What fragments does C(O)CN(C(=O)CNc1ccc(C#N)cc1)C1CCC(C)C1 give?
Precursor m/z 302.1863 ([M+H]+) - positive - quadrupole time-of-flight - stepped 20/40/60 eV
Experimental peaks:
over 30% | 131.0615 [C8H7N2+]; 144.1395 [C8H18NO+]
5 to 30% | 102.0347 [C7H4N+]; 104.0504 [C7H6N+]; 220.1093 [C11H14N3O2+]; 302.1871 [C17H24N3O2+]
up to 5% | 126.1288 [C8H16N+]; 202.0983 [C11H12N3O+]
